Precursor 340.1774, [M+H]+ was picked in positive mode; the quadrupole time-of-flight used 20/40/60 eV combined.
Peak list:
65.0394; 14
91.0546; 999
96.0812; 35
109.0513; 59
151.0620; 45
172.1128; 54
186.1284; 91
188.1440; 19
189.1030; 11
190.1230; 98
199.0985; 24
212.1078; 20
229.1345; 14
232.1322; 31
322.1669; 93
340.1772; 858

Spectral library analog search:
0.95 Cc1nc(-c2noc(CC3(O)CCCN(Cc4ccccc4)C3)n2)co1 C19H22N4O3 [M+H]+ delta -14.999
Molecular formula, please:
C18H21N5O2
What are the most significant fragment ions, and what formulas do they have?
322.1669 C18H20N5O+, 190.1230 C12H16NO+, 186.1284 C13H16N+, 109.0513 C4H5N4+, 91.0546 C7H7+
In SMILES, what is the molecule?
OC1(Cc2nc(-c3ncc[nH]3)no2)CCCN(Cc2ccccc2)C1
